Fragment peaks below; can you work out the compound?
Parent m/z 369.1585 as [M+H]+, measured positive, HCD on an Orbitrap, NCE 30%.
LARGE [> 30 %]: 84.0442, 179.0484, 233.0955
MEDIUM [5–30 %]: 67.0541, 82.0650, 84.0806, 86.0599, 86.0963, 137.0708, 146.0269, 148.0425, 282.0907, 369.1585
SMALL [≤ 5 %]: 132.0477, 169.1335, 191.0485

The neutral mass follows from [M+H]+ as 369.1585 - 1.0073 = 368.1512 Da.
There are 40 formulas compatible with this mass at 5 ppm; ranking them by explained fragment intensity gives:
C10H25N8O3PS +1.2 ppm, 100%
C16H24N4O4S -1.6 ppm, 100%
C17H17FN8O +0.8 ppm, 99%
C16H24N4O4S or C10H25N8O3PS? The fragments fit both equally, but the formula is C16H24N4O4S (-1.6 ppm, RDBE 7).
Going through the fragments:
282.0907 C12H16N3O3S+, loss of morpholine (C4H9NO)
233.0955 C9H17N2O3S+, loss of C7H8N2O
179.0484 C5H11N2O3S+, loss of C11H14N2O
137.0708 C7H9N2O+, loss of C9H16N2O3S
84.0442 C4H6NO+, loss of C12H19N3O3S
Substructures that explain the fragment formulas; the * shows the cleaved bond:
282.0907 *S(=O)(=O)N1CCC(COc2ccc(C3CC3)nn2)C1
233.0955 *CC1CCN(S(=O)(=O)N2CCOCC2)C1
137.0708 *Oc1ccc(C2CC2)nn1
84.0442 *N1CCOCC1
All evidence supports C16H24N4O4S with the connectivity O=S(=O)(N1CCOCC1)N1CCC(COc2ccc(C3CC3)nn2)C1.
